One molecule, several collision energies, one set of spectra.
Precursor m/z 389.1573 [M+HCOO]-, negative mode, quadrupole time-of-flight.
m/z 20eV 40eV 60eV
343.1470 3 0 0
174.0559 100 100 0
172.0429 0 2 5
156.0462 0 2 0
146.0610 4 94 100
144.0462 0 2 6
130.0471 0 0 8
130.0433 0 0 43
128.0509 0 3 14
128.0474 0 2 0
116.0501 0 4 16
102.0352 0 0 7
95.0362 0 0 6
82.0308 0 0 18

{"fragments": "174.0559 C10H8NO2-, 128.0509 C9H6N-, 82.0308 C4H4NO-", "formula": "C16H20N6O3", "smiles": "CN(C)C(=O)Cn1cnc(NC(=O)NC2c3ccccc3CC2O)n1"}
